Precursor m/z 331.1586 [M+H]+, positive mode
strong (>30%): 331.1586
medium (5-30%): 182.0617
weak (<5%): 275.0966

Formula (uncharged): C17H22N4OS
Composition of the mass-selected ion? C17H23N4OS+
Neutral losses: C4H8 (butene) to 275.0966
SMILES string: CC(C)c1nnc2sc(COc3ccc(C(C)(C)C)cc3)nn12
Instrument: Orbitrap ID-X
Collision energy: 20% (normalized)
